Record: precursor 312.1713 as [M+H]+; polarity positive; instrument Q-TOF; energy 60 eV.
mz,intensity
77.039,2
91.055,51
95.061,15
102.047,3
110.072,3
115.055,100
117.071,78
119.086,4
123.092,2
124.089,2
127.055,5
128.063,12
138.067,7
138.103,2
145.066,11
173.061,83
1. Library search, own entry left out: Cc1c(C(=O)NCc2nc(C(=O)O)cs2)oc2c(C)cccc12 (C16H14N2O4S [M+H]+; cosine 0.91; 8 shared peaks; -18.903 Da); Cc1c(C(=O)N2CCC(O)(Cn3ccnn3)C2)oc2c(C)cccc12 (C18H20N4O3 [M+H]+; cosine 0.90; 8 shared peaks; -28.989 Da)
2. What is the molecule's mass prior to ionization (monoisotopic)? 311.1634
3. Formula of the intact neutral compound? C18H21N3O2
4. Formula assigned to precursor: C18H22N3O2+
5. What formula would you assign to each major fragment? 173.061 C11H9O2+; 145.066 C10H9O+; 138.067 C6H8N3O+; 128.063 C10H8+; 127.055 C10H7+; 117.071 C9H9+; 115.055 C9H7+; 95.061 C5H7N2+
6. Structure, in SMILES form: CCn1nc(C)c(NC(=O)c2oc3c(C)cccc3c2C)c1C
7. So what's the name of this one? N-(1-ethyl-3,5-dimethyl-1H-pyrazol-4-yl)-3,7-dimethyl-1-benzofuran-2-carboxamide
